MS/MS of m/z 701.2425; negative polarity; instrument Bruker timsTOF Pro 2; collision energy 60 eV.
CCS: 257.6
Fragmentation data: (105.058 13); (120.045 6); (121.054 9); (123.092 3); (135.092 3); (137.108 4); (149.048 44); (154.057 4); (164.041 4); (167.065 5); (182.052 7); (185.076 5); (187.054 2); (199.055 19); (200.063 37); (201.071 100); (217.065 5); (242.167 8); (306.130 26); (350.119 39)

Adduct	[2M-H]-
Formula	C16H21N3O4S
Smiles	CCc1nn(C)c(CC)c1S(=O)(=O)N(C)c1ccc(C(=O)O)cc1
